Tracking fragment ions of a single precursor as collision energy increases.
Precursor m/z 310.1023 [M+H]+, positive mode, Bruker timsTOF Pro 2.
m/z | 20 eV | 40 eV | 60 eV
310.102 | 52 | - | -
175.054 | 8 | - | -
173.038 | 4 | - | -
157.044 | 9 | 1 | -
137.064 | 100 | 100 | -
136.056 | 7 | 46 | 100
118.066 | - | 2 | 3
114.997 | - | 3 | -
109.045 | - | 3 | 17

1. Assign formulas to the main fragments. 136.056 C8H7FN+, 109.045 C7H6F+
2. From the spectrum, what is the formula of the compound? C14H16FN3O2S
3. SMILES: CC(C)n1cnc(S(=O)(=O)N2CCc3cccc(F)c32)c1
